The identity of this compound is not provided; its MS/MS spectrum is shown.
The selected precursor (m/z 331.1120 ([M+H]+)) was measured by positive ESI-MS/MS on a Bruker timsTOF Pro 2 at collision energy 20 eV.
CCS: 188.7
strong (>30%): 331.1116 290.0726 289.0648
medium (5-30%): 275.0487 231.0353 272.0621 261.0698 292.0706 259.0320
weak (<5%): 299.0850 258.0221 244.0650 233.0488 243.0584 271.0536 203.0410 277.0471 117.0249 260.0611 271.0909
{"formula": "C17H18N2O3S", "smiles": "C=CCOc1ccc(C=Cc2ncc(C(=O)NC)s2)cc1OC"}
